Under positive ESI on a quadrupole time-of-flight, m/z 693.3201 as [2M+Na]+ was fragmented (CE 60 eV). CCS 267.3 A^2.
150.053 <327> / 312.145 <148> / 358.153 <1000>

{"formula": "C17H22FN3O3", "fragments": "150.053 C6H9NNaO2+", "name": "1-{2-[4-(4-fluorophenyl)piperazin-1-yl]-2-oxoethyl}pyrrolidine-2-carboxylic acid", "smiles": "O=C(O)C1CCCN1CC(=O)N1CCN(c2ccc(F)cc2)CC1"}
